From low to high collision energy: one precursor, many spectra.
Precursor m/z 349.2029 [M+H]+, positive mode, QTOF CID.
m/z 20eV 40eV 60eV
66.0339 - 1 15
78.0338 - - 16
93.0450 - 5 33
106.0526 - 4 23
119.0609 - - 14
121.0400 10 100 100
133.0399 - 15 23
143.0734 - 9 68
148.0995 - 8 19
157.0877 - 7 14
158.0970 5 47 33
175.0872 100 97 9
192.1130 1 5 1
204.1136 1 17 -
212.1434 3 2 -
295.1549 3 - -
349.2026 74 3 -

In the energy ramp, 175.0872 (C10H11N2O+) starts as the base peak and 121.0400 (C6H5N2O+) ends as it.
fragments	204.1136 C11H14N3O+, 175.0872 C10H11N2O+, 158.0970 C11H12N+, 157.0877 C11H11N+, 148.0995 C9H12N2+, 143.0734 C10H9N+, 133.0399 C7H5N2O+, 121.0400 C6H5N2O+
formula	C21H24N4O
smiles	Cc1cccc2[nH]cc(CCNC(=O)c3ccc(NCC4CC4)nc3)c12
